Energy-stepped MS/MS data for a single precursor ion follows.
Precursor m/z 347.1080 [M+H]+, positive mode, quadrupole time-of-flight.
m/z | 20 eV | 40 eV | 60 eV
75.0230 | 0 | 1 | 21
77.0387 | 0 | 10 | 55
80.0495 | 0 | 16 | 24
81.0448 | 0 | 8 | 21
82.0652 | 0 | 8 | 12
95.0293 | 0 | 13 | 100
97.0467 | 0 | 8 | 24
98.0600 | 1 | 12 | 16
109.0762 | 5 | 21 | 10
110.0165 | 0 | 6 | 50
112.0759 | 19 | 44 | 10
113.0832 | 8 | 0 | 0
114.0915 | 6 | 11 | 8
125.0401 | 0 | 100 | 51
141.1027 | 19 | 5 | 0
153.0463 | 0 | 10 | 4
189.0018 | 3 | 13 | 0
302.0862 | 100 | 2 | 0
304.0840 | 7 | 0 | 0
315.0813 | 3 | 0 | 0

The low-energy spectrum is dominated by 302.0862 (C13H17FNO4S+), the high-energy spectrum by 95.0293 (C6H4F+).
{"fragments": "302.0862 C13H17FNO4S+; 189.0018 C7H6FO3S+; 141.1027 C7H13N2O+; 125.0401 C7H6FO+; 114.0915 C6H12NO+; 112.0759 C6H10NO+; 110.0165 C6H3FO+; 109.0762 C6H9N2+", "formula": "C14H19FN2O5S", "name": "1-(4-fluoro-3-methoxybenzenesulfonyl)-2-(methoxymethyl)pyrrolidine-2-carboxamide", "smiles": "c1(S(=O)(=O)N2CCCC2(COC)C(N)=O)ccc(F)c(OC)c1"}
